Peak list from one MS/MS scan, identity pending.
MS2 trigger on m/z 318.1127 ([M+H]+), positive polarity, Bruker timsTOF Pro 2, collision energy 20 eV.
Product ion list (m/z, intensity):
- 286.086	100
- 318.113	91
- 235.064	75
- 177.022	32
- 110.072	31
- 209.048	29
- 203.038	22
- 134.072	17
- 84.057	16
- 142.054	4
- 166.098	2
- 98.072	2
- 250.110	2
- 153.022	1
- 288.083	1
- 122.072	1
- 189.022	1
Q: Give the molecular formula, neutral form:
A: C15H16ClN5O
Q: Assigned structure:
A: COC1CC(c2nc(C)n[nH]2)N(c2ccc(C#N)c(Cl)c2)C1
Q: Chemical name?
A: 2-chloro-4-[(2S,4R)-4-methoxy-2-(3-methyl-1H-1,2,4-triazol-5-yl)pyrrolidin-1-yl]benzonitrile
